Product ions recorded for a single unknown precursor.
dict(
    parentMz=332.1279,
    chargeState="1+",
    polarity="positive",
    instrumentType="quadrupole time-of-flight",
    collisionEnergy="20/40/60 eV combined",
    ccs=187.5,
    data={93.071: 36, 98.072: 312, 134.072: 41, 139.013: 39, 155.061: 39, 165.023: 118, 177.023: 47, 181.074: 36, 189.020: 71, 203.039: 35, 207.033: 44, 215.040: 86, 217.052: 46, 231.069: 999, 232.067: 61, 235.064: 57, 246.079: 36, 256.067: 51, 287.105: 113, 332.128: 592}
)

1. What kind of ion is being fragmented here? [M+H]+
2. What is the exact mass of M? 331.1200
3. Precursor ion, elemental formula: C16H19ClN5O+
4. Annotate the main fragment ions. 231.069 C13H12ClN2+, 165.023 C8H6ClN2+, 98.072 C4H8N3+
5. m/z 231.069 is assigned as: C13H12ClN2+
6. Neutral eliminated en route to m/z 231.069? C3H7N3O
7. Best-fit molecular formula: C16H18ClN5O
8. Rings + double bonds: 10
9. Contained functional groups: alcohol, aniline nitrogen, nitrile, benzene ring, piperidine, aryl chloride
10. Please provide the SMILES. Cn1cnnc1CC1(O)CCCN(c2ccc(C#N)c(Cl)c2)C1
11. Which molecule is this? 2-chloro-4-{3-hydroxy-3-[(4-methyl-4H-1,2,4-triazol-3-yl)methyl]piperidin-1-yl}benzonitrile
